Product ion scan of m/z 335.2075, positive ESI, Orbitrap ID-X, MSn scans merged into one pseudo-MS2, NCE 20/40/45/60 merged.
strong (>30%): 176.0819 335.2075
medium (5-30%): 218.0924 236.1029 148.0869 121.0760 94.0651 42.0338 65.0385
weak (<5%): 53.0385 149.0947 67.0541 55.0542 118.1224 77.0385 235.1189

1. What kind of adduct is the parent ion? [M+H]+
2. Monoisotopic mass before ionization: 334.2005
3. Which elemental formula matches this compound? C17H26N4O3
4. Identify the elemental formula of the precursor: C17H27N4O3+
5. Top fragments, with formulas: 218.0924 C11H12N3O2+; 176.0819 C9H10N3O+; 148.0869 C8H10N3+; 94.0651 C6H8N+; 42.0338 C2H4N+
6. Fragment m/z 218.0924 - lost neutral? C6H15NO
7. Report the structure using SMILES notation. CCC(C)C(CO)NC(=O)CCc1c(C)nc2cc(=O)[nH]n2c1C
